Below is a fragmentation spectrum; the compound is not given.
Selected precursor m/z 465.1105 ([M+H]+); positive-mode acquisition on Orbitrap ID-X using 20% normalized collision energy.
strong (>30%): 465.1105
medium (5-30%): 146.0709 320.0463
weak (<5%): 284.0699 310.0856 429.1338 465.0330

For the [M+H]+ case the neutral comes to 465.1105 - 1.0073 = 464.1032 Da.
At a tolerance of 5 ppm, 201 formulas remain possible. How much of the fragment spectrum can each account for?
C22H18Cl2N8 +0.2 ppm, 100%
C19H21ClN6O4S -0.3 ppm, 100%
C14H19Cl2F5N8 +0.5 ppm, 94%
C18H23Cl2FN4O5 +0.6 ppm, 100%
C17H15ClF2N10O2 -0.8 ppm, 100%
Result: C22H18Cl2N8 (+0.2 ppm, RDBE 17). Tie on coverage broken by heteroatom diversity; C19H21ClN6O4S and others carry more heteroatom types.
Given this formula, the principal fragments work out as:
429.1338 C22H18ClN8+, loss of hydrogen chloride (ClH)
320.0463 C14H12Cl2N5+, loss of C8H7N3
310.0856 C16H13ClN5+, loss of C6H6ClN3
146.0709 C8H8N3+, loss of C14H11Cl2N5
Interpreted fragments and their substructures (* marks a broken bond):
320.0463 *Nc1ncc(-c2ncc(C)[nH]2)c(-c2ccc(Cl)cc2Cl)n1
146.0709 *CCNc1ccc(C#N)cn1
Candidate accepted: Cc1cnc(-c2cnc(NCCNc3ccc(C#N)cn3)nc2-c2ccc(Cl)cc2Cl)[nH]1, C22H18Cl2N8.
